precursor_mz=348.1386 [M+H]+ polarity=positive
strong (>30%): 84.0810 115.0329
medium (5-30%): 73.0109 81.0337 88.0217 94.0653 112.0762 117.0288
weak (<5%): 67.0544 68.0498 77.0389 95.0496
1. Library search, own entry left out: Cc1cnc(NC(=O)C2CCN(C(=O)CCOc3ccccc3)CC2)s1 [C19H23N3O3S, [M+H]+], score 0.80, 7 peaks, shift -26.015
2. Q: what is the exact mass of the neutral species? 347.1304
3. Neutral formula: C17H21N3O3S
4. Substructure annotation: amide; piperidine; furan; thiazole
5. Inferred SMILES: Cc1csc(NC(=O)C2CCN(C(=O)CCc3ccco3)CC2)n1
6. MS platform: Bruker timsTOF Pro 2
7. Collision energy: 60 eV
8. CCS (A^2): 169.5
